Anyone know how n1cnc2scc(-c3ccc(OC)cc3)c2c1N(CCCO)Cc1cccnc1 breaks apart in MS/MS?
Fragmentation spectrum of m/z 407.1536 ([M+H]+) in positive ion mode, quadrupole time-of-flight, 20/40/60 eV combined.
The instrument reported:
- 92.050 469 (C6H6N+)
- 243.059 62 (C13H11N2OS+)
- 256.054 156 (C13H10N3OS+)
- 270.070 211 (C14H12N3OS+)
- 271.077 176
- 284.085 244 (C15H14N3OS+)
- 314.096 54 (C16H16N3O2S+)
- 315.103 57 (C16H17N3O2S+)
- 407.154 999 (C22H23N4O2S+)
